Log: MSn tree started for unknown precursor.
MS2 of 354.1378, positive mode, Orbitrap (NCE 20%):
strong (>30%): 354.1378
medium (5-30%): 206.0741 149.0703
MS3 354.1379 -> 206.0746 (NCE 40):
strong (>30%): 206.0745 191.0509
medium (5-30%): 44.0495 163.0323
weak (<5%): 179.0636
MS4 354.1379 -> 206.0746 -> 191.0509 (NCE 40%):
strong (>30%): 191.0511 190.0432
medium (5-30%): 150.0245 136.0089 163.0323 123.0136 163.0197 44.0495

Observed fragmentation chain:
C18H20N5OS+ -(C8H8N2O)-> C10H12N3S+ -(CH3)-> C9H9N3S+
How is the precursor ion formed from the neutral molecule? [M+H]+
Suggest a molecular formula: C18H19N5OS
Translate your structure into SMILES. CCc1cc2c(N3CCN(C(=O)c4ccccn4)CC3)ncnc2s1
